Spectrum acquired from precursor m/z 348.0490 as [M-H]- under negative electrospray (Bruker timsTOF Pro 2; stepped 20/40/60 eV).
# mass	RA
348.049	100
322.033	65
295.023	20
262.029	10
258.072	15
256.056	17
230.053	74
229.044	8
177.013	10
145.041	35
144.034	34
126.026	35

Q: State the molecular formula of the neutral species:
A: C15H15N3O3S2
Q: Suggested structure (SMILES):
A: C#CCNS(=O)(=O)c1cccc(C(=O)Nc2nc(C)c(C)s2)c1
